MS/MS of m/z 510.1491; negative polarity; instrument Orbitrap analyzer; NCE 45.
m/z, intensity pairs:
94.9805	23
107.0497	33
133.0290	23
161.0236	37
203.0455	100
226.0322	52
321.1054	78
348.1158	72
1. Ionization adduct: [M-H]-
2. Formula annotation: C29H25N3O4S
3. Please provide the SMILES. Cc1ccccc1C(=O)N1CCc2cc(-c3nc(NC(=O)Cc4ccc5c(c4)OCO5)sc3C)ccc21
